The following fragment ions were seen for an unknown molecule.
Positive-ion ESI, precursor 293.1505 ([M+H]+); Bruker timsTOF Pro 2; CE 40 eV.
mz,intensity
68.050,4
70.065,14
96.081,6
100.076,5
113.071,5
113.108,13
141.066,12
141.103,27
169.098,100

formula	C15H20N2O4
groups	lactam; methoxy; benzene ring; piperazine
smiles	C(COc1cccc(OC)c1)N1CCN(CC)C(=O)C1=O
name	1-ethyl-4-[2-(3-methoxyphenoxy)ethyl]piperazine-2,3-dione
